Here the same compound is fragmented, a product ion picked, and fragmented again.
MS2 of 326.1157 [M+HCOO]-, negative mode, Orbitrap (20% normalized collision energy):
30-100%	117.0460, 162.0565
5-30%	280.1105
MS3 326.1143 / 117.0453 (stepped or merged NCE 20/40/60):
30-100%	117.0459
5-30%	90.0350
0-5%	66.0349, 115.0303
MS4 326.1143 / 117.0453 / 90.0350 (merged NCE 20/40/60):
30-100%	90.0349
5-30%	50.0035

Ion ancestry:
C17H16N3O4-, minus C10H11NO4 gives C7H5N2-, minus CHN gives C6H4N-
Question: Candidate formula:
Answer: C16H15N3O2
Question: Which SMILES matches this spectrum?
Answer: N#Cc1ccc(NC(=O)NCC(O)c2ccccc2)cc1
